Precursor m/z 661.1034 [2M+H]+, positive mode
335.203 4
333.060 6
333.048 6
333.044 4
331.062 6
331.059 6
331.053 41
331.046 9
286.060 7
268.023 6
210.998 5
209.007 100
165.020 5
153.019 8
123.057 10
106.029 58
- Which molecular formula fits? C16H11FN2O3S
- What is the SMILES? O=C(NCc1c(C(=O)O)sc2cccc(F)c12)c1cccnc1
- Compound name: 4-fluoro-3-{[(pyridin-3-yl)formamido]methyl}-1-benzothiophene-2-carboxylic acid
- Which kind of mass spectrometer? Bruker timsTOF Pro 2
- Which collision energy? 60 eV
- CCS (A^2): 251.5
